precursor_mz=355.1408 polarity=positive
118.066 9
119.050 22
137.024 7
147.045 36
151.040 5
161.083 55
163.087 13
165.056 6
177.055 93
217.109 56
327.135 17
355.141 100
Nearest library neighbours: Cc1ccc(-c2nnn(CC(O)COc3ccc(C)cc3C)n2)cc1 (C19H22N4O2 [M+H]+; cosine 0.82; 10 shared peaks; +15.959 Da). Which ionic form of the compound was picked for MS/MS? [M+H]+. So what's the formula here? C18H18N4O4. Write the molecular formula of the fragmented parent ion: C18H19N4O4+. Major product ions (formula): 217.109 C11H13N4O+; 177.055 C10H9O3+; 161.083 C8H9N4+. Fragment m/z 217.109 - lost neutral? C7H6O3. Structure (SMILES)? Cc1ccc(-c2nnn(CC(O)COc3ccc4c(c3)OCO4)n2)cc1. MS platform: Bruker timsTOF Pro 2. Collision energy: 20 eV. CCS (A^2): 186.0.
